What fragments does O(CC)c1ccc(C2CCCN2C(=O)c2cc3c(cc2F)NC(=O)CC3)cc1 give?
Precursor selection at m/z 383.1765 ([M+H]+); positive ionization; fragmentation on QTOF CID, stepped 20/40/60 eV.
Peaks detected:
MAJOR, above 30% of base peak: 192.0464. MODERATE, 5-30%: 136.0568, 164.0514, 261.1040. MINOR, below 5%: 125.0967, 147.0814, 150.0361, 236.1265, 305.1587, 383.1773.
Ion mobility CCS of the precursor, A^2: 186.5
